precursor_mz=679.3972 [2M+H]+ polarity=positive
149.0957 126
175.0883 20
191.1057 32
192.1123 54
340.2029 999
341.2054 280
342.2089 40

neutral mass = 339.1947
formula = C20H25N3O2
fragments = 340.2029 C20H26N3O2+, 192.1123 C10H14N3O+, 149.0957 C10H13O+
smiles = COc1ccc(C)cc1C(C)NC(=O)N1CCCC1c1ccncc1
instrument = Bruker timsTOF Pro 2
collision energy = 40 eV
ccs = 268.4
